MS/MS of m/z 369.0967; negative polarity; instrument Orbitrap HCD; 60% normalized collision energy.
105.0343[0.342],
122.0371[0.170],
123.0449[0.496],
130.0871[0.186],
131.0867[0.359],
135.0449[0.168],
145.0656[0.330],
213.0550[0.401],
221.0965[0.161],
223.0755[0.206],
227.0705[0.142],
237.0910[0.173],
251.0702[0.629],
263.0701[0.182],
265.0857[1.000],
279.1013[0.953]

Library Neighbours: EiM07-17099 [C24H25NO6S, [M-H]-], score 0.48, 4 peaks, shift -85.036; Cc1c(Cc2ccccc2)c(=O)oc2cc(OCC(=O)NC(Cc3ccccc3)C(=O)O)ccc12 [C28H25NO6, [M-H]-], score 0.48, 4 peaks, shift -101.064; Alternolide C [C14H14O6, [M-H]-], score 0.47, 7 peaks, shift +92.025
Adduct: [M-H]-
Formula: C20H18O7
Precursor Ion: C20H17O7-
Fragments: 279.1013 C18H15O3-, 265.0857 C17H13O3-, 213.0550 C13H9O3-, 131.0867 C10H11-, 123.0449 C7H7O2-
Class: Depsides and depsidones
Groups: carboxylic acid, lactone, phenol, benzene ring
Smiles: Cc1cc(O)cc2c1C(=O)Oc1c(C)c(O)c(C(=O)O)c(C(C)=CC)c1O2
Name: aspergillusidone A
